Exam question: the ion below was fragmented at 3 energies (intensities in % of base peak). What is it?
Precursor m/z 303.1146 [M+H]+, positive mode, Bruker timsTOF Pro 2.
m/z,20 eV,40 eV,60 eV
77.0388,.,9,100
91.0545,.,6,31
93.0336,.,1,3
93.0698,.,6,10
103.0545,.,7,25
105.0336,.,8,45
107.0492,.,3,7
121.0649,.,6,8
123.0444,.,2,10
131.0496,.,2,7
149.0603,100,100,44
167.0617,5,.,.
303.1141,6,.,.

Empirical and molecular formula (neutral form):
C16H15FN2O3
Proposed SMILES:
O=C(NCc1cccc2c1OCCO2)Nc1ccccc1F
